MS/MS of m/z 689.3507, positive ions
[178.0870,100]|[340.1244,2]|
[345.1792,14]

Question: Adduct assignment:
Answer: [2M+H]+
Question: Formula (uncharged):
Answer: C17H23F3N2O2
Question: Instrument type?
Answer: Bruker timsTOF Pro 2
Question: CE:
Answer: 40 eV
Question: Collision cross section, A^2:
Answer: 245.1
